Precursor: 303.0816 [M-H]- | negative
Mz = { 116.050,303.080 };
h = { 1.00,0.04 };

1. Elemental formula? C15H16N2O3S
2. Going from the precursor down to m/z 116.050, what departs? C7H9NO3S
3. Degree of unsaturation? 9
4. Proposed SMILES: c1(CS(=O)(=O)N(C)Cc2ccc(C)o2)ccc(C#N)cc1
5. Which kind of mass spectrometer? Bruker timsTOF Pro 2
6. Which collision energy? 20 eV
7. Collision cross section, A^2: 171.3
